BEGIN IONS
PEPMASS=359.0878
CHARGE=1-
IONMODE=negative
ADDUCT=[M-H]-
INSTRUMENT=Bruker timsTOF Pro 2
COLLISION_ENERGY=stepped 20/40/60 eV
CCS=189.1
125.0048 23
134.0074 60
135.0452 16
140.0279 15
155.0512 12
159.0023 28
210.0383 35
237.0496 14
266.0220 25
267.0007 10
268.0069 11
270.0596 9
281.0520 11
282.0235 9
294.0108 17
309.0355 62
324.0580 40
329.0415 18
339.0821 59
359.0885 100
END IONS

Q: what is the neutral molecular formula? C18H17FN2O3S. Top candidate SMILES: COc1cc(F)c(C(C)NC(=O)c2ccc3ncsc3c2)cc1OC. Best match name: N-[1-(2-fluoro-4,5-dimethoxyphenyl)ethyl]-1,3-benzothiazole-6-carboxamide.
